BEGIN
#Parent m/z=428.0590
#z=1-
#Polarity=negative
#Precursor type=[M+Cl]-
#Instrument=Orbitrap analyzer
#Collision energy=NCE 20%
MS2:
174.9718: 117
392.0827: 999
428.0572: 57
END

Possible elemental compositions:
C20H21Cl2NO3 (-0.6 ppm), C12H9F6N9 (+2.8 ppm), C10H15F4N5O7 (-3.0 ppm); 78 CHNOPSFCl formulas within 5 ppm
Give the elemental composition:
C20H21Cl2NO3
Detected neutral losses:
ClH (hydrogen chloride) to 392.0827
Deduced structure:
O=C(NCC1(c2ccccc2)CCOCC1)C(O)c1cc(Cl)cc(Cl)c1
